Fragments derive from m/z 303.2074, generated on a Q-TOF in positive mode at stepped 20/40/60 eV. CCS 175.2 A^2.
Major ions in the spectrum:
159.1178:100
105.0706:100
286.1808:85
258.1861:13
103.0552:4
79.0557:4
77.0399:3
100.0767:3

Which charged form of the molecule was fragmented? [M+H]+. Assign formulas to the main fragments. 286.1808 C18H24NO2+, 258.1861 C17H24NO+, 159.1178 C12H15+, 105.0706 C8H9+, 103.0552 C8H7+. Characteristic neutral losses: H3N (ammonia) to 286.1808, CH3NO (formamide (or NH3 + CO)) to 258.1861. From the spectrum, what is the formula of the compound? C18H26N2O2. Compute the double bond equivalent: 7. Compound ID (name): 2,2-dimethyl-3-{[1-(3-methylphenyl)cyclopentyl]formamido}propanamide. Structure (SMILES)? C1CCC(C(=O)NCC(C)(C)C(N)=O)(c2cccc(C)c2)C1.
